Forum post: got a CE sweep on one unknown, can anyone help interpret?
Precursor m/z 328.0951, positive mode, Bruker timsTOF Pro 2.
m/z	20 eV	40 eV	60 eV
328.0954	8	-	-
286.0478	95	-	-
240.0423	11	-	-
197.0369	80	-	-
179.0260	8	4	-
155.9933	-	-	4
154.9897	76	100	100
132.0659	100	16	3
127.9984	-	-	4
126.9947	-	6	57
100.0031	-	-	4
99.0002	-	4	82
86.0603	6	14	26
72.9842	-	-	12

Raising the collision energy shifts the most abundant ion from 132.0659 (C5H10NO3+) to 154.9897 (C7H4ClO2+).
1. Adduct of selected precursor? [M+H]+
2. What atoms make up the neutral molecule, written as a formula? C15H18ClNO5
3. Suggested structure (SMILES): CC(C)Oc1ccc(Cl)cc1C(=O)N1CCOC(C(=O)O)C1
4. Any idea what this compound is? 4-[5-chloro-2-(propan-2-yloxy)benzoyl]morpholine-2-carboxylic acid
